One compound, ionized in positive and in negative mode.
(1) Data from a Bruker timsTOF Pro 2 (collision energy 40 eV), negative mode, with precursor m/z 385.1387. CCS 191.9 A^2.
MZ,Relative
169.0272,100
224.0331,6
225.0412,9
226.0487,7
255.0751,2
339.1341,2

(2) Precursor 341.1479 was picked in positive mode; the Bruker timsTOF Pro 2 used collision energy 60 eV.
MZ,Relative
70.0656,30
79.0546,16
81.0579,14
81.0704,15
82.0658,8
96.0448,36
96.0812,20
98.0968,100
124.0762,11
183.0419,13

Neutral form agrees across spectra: 340.1405 from 385.1387 as [M+HCOO]-, 340.1406 from 341.1479 as [M+H]+.
Q: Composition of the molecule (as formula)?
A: C17H19F3N2O2
Q: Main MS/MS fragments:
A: from the [M+HCOO]- precursor, 226.0487 C11H7F3NO-; 224.0331 C11H5F3NO-; 169.0272 C9H4F3-
Q: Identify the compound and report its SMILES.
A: CC1(O)CCCN(C(=O)NCC#Cc2cccc(C(F)(F)F)c2)C1
